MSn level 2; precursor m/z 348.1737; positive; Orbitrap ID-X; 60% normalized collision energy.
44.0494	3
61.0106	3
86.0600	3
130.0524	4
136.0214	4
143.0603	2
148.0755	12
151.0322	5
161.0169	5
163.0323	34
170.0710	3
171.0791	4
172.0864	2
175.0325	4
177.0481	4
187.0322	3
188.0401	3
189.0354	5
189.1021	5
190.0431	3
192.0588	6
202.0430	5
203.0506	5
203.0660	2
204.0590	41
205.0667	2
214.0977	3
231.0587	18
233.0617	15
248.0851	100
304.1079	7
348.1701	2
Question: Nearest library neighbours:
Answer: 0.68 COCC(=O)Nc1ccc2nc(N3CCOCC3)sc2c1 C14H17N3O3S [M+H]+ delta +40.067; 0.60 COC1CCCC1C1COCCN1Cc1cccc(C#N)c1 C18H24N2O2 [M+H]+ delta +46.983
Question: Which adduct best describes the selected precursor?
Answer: [M+H]+
Question: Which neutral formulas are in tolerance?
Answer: C17H27ClFNO3 (+0.2 ppm), C18H25N3O2S (-0.9 ppm), C20H26ClNO2 (+3.5 ppm), C10H24ClF2N7O2 (+4.7 ppm); 26 CHNOPSFCl formulas within 5 ppm
Question: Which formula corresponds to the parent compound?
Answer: C18H25N3O2S
Question: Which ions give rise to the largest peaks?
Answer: 248.0851 C12H14N3OS+; 231.0587 C12H11N2OS+; 204.0590 C10H10N3S+
Question: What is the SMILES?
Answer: CC(C)Sc1nc(N2CCOCC2)c2c(c1C#N)CC(C)(C)OC2
